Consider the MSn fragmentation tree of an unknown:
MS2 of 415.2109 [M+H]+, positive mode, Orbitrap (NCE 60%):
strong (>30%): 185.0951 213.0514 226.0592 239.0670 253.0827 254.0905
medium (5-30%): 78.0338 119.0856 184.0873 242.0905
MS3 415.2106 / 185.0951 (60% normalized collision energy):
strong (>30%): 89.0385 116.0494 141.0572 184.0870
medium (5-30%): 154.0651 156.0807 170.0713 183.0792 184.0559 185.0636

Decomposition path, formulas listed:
C23H26F3N4+, minus C12H15F3N gives C11H11N3+
FORMULA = C23H25F3N4
SMILES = FC(F)(F)c1c(CN2CCC(c3ccccc3)CC2)ccn2c(CC3CC3)nnc12
